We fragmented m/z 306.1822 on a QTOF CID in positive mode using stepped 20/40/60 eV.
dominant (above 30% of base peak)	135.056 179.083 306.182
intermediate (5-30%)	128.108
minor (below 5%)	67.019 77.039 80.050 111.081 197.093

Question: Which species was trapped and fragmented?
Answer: [M+H]+
Question: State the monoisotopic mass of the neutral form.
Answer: 305.1739
Question: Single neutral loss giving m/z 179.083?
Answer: C7H13NO
Question: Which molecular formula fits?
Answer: C16H23N3O3
Question: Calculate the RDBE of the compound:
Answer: 7
Question: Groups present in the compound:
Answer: amide; pyrazole
Question: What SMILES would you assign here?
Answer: C1N(C(=O)c2n[nH]c3c2CC(C)OC3C)CC12CCCCO2
